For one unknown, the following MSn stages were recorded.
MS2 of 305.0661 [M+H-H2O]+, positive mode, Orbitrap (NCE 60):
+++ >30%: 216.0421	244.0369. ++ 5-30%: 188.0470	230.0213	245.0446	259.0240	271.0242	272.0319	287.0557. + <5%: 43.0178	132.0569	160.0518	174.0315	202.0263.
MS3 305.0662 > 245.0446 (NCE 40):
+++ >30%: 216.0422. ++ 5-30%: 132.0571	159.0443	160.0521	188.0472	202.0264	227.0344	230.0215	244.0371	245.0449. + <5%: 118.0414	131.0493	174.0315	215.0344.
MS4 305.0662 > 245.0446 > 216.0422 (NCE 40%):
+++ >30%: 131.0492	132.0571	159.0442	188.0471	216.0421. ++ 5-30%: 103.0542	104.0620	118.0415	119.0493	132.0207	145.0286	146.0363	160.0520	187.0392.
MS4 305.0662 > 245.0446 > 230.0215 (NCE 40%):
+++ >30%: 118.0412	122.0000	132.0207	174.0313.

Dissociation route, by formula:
C15H13O7+ -(C2H4O2)-> C13H9O5+ -(CHO)-> C12H8O4+
C15H13O7+ -(C2H4O2)-> C13H9O5+ -(CH3)-> C12H6O5+
- Which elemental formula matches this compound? C15H14O8
- Identify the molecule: methyl 3,7,8-trihydroxy-3-methyl-10-oxo-1,4-dihydropyrano[4,3-b]chromene-9-carboxylate
- Compound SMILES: COC(=O)c1c(O)c(O)cc2oc3c(c(=O)c12)COC(C)(O)C3
